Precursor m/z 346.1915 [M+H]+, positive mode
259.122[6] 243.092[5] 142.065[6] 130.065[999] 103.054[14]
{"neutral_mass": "345.1841", "candidate_formulas": "C22H23N3O (+0.3 ppm), C11H28FN5O4S (-1.1 ppm), C12H21F2N9O (+1.5 ppm); 20 CHNOPSFCl formulas within 5 ppm", "formula": "C22H23N3O", "fragments": "130.065 C9H8N+", "groups": "amide, benzene ring, indole", "smiles": "c1(CN(Cc2cccc3[nH]ccc23)C(=O)CCC)cccc2[nH]ccc12", "instrument": "Orbitrap ID-X", "collision_energy": "60% (normalized)"}
